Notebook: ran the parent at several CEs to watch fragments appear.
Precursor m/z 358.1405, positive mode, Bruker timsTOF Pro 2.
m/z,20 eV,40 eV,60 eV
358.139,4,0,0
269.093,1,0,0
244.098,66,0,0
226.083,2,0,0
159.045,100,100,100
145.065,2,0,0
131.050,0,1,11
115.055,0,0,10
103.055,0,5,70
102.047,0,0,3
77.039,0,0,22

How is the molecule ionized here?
[M+H]+
Annotated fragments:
244.098 C14H14NO3+; 159.045 C10H7O2+; 131.050 C9H7O+; 115.055 C9H7+; 103.055 C8H7+; 77.039 C6H5+
Write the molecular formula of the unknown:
C18H19N3O5
What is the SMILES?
COCc1nc(C2COCCN2C(=O)c2oc3ccccc3c2C)no1
